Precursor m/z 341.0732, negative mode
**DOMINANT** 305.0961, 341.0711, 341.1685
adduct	[M+Cl]-
candidate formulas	C15H18N2O3S (0.0 ppm), C15H15F5O (-1.7 ppm), C15H16ClFN4 (-3.1 ppm), C10H13F3N6O2 (-4.6 ppm), C8H15FN8O2S (+5.0 ppm); 28 CHNOPSFCl formulas within 5 ppm
formula	C15H18N2O3S
fragments	305.0961 C15H17N2O3S-
neutral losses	ClH (hydrogen chloride) to 305.0961
smiles	COc1cccc(C(CNC(=O)Nc2cccs2)OC)c1
instrument	Orbitrap ID-X
collision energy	NCE 15
